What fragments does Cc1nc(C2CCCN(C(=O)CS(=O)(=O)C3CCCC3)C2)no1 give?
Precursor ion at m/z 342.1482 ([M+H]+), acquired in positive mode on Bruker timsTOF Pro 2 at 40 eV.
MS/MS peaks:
strong (>30%): 126.1033 [C6H12N3+] 168.1138 [C8H14N3O+]
medium (5-30%): 109.0766 [C6H9N2+] 123.0923 [C7H11N2+] 127.0874 [C6H11N2O+] 166.0975 [C8H12N3O+]
weak (<5%): 132.0449 [C8H6NO+] 139.0869 [C7H11N2O+]
CCS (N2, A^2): 170.8
